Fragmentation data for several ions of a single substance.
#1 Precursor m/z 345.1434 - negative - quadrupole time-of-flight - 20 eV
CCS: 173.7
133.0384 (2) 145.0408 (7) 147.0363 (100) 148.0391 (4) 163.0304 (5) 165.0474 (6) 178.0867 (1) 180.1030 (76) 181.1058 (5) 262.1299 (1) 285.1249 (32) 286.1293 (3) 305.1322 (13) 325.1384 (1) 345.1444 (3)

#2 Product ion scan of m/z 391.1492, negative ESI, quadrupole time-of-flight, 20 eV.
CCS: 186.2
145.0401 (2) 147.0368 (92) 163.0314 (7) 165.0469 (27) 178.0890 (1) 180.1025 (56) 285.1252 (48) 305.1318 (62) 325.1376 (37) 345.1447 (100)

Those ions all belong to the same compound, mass 346.1507 from 345.1434 as [M-H]-; 346.1510 from 391.1492 as [M+HCOO]-.
Formula	C16H21F3N2O3
Fragments	from the [M+HCOO]- precursor, 345.1447 C16H20F3N2O3-; 165.0469 C8H6FN2O-; 163.0314 C8H4FN2O-
Smiles	O(CC(F)(F)F)c1cnccc1CNC(=O)C1CCCOC1CC
Name	2-ethyl-N-{[3-(2,2,2-trifluoroethoxy)pyridin-4-yl]methyl}oxane-3-carboxamide
